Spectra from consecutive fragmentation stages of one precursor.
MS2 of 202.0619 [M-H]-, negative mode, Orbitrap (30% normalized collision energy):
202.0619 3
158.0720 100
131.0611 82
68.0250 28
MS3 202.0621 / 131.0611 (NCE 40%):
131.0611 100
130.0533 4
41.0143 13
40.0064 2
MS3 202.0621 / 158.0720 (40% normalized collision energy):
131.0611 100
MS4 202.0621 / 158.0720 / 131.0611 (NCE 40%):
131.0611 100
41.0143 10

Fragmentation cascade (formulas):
C10H8N3O2-, minus CO2 gives C9H8N3-, minus CHN gives C8H7N2-
1. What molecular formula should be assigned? C10H9N3O2
2. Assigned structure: Cc1cc(C(=O)O)ccc1-n1cncn1
